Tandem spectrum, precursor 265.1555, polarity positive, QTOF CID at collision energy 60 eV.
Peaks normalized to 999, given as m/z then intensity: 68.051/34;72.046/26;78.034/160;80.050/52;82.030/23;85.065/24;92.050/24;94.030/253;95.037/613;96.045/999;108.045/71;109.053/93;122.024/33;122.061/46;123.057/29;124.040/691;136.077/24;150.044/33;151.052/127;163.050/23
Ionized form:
[M+H]+
What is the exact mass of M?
264.1474
Formula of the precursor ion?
C14H21N2O3+
Can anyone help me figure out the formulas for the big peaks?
151.052 C7H7N2O2+; 124.040 C6H6NO2+; 109.053 C6H7NO+; 108.045 C6H6NO+; 96.045 C5H6NO+; 95.037 C5H5NO+; 94.030 C5H4NO+; 78.034 C5H4N+
Interpret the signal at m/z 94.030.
C5H4NO+
Going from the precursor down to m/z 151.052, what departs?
C7H14O
Predicted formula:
C14H20N2O3
Unsaturation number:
6
What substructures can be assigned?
amide, phenol, pyridine
Compound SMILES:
CC(C)C1CN(C(=O)c2cncc(O)c2)CCCO1
